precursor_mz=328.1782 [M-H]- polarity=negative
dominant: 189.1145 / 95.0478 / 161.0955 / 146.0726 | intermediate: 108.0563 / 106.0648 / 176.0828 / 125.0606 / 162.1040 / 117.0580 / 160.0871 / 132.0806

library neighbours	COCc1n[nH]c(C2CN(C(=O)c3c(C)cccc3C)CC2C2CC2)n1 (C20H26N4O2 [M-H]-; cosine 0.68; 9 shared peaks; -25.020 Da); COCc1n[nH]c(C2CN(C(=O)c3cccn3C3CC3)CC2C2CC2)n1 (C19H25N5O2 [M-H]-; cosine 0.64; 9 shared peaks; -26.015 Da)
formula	C17H23N5O2
fragments	189.1145 C10H13N4-, 146.0726 C8H8N3-, 108.0563 C5H6N3-
rdbe	9
smiles	COCc1n[nH]c(C2CN(C(=O)c3cccn3C)CC2C2CC2)n1
instrument	Bruker timsTOF Pro 2
collision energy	60 eV
ccs	194.0
